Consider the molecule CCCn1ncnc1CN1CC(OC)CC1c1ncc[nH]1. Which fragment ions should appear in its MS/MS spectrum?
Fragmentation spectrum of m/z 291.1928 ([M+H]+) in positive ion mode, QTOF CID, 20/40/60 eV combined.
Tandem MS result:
# large (above 30% of base peak)
149.083 [C7H9N4+] / 191.130 [C10H15N4+] / 223.156 [C11H19N4O+] / 291.194 [C14H23N6O+]
# medium (5-30%)
80.050 [C5H6N+] / 82.041 [C3H4N3+] / 119.061 [C7H7N2+] / 124.088 [C6H10N3+] / 180.114 [C9H14N3O+]
# small (below 5%)
69.046 [C3H5N2+] / 70.041 [C2H4N3+] / 83.061 [C4H7N2+] / 95.061 [C5H7N2+] / 96.056 [C4H6N3+] / 148.088 [C8H10N3+]
CCS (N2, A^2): 168.4
